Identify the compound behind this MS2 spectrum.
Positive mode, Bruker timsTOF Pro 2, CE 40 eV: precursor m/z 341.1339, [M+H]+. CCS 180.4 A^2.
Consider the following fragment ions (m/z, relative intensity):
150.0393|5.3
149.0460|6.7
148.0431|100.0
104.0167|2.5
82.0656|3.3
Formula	C16H21FN2O3S
Smiles	O=C(CN1CCS(=O)(=O)CC1)N1CCCC1c1cccc(F)c1
